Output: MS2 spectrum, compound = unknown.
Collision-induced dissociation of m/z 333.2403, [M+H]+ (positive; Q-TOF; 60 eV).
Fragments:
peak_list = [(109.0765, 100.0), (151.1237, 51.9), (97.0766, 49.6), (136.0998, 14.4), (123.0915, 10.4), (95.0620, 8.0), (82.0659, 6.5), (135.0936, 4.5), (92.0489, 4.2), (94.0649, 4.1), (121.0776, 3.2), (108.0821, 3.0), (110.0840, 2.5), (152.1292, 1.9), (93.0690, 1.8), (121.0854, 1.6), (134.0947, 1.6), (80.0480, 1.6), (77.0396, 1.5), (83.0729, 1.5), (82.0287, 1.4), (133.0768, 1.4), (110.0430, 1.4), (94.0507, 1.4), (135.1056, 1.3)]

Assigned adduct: [M+H]+. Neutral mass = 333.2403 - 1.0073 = 332.2330 Da.
Candidate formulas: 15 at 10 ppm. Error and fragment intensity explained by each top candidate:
C17H28N6O +1.7 ppm, 97%
C14H29FN6O2 -1.7 ppm, 95%
C15H33N4O2P -3.3 ppm, 95%
On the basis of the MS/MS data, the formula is C17H28N6O (+1.7 ppm; 7 rings and double bonds).
Major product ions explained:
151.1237 C9H15N2+, loss of C8H14N4O
136.0998 C8H12N2+, loss of C9H17N4O
123.0915 C7H11N2+, loss of C10H18N4O
97.0766 C5H9N2+, loss of C12H20N4O
95.0620 C5H7N2+, loss of C12H22N4O
Parts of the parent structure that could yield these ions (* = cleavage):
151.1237 *Cc1cn(C)nc1C(C)(C)C
136.0998 *c1cn(C)nc1C(C)(C)C
97.0766 *Cc1cn(C)nc1*
95.0620 *Cc1cn(C)nc1*
Hence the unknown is COC1CC(c2nncn2C)N(Cc2cn(C)nc2C(C)(C)C)C1, corresponding to C17H28N6O.
